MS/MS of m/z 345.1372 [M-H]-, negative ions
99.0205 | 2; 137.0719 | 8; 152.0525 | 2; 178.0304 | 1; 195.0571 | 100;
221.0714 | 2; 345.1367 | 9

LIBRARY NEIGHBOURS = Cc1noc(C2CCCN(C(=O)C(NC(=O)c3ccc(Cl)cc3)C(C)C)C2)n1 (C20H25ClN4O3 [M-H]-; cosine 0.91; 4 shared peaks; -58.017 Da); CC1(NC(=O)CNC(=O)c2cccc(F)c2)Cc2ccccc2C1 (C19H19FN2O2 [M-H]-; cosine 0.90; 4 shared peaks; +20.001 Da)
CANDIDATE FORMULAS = C11H27ClN4O4S (+0.9 ppm), C17H19FN4O3 (+1.0 ppm), C10H25ClFN6O2P (-1.3 ppm), C9H23FN6O5S (+2.9 ppm), C12H25F2N2O5P (-7.0 ppm); 70 CHNOPSFCl formulas within 10 ppm
FORMULA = C17H19FN4O3
GROUPS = amide, benzene ring, piperidine, aryl fluoride
SMILES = Cc1noc(C2CCCN(C(=O)CNC(=O)c3cccc(F)c3)C2)n1
INSTRUMENT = Bruker timsTOF Pro 2
COLLISION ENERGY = 20 eV
CCS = 193.5
